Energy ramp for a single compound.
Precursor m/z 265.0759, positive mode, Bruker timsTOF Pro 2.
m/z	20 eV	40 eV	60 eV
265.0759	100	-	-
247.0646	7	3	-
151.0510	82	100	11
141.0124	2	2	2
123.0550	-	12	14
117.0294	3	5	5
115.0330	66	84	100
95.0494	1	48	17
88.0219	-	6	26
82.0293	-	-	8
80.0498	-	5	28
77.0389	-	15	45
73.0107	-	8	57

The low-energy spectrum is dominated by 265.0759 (C11H13N4O2S+), the high-energy spectrum by 115.0330 (C4H7N2S+).
Q: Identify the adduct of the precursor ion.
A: [M+H]+
Q: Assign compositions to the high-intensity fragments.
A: 151.0510 C7H7N2O2+, 123.0550 C6H7N2O+, 115.0330 C4H7N2S+
Q: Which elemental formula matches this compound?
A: C11H12N4O2S
Q: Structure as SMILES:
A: Cc1cnc(NC(=O)c2c(C)c(C)n[nH]c2=O)s1
